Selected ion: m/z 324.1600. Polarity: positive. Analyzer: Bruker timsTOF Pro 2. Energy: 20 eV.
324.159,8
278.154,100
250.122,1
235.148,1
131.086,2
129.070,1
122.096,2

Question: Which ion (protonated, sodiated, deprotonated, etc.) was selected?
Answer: [M+H]+
Question: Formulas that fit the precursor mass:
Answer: C13H21N7OS (-0.3 ppm), C20H21NO3 (+1.8 ppm), C10H22FN7O2S (-3.9 ppm); 32 CHNOPSFCl formulas within 10 ppm
Question: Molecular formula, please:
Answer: C20H21NO3
Question: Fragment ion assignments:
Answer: 278.154 C19H20NO+
Question: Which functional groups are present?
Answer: carboxylic acid; amide; benzene ring
Question: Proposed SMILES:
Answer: CC(C(=O)O)c1cccc(NC(=O)C2CCCc3ccccc32)c1
